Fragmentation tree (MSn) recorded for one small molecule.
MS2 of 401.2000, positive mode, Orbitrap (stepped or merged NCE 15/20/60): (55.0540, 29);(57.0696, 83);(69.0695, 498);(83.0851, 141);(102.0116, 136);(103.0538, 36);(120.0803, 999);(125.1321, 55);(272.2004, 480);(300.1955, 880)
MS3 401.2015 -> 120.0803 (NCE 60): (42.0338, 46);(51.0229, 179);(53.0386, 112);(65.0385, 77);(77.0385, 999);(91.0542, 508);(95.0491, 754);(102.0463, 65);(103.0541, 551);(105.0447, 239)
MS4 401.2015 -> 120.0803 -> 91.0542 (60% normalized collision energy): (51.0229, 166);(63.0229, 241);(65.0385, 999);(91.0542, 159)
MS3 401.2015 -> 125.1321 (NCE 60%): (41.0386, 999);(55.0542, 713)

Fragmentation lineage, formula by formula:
C21H29N4O2S+ -(C13H19N3O2S)-> C8H10N+ -(CH3N)-> C7H7+
C21H29N4O2S+ -(C12H12N4O2S)-> C9H17+
adduct	[M+H]+
formula	C21H28N4O2S
smiles	CC(C)C1CCC(C(=O)NC(Cc2ccccc2)C(=O)Nc2nncs2)CC1
